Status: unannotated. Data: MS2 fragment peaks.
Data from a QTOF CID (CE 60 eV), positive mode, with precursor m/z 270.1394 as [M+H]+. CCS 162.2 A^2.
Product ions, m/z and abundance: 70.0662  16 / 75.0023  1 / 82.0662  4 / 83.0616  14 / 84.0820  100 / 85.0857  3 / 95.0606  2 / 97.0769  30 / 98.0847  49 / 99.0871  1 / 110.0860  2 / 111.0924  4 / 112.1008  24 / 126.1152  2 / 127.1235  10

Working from [M+H]+: M = 270.1394 - 1.0073 = 269.1321 Da.
formula_candidates=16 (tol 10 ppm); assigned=C11H19N5OS; error=+4.1 ppm; rdbe=5
Explained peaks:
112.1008 C6H12N2+, loss of C5H8N3OS
98.0847 C5H10N2+, loss of C6H10N3OS
97.0769 C5H9N2+, loss of C6H11N3OS
84.0820 C5H10N+, loss of C6H10N4OS
70.0662 C4H8N+, loss of C7H12N4OS
We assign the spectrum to 2-(4-ethylpiperazin-1-yl)-N-(5-methyl-1,3,4-thiadiazol-2-yl)acetamide, formula C11H19N5OS, SMILES CCN1CCN(CC(=O)Nc2nnc(C)s2)CC1.
